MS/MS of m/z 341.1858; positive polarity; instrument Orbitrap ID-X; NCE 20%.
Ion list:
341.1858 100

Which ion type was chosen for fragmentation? [M+H]+. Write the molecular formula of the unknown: C20H24N2O3.
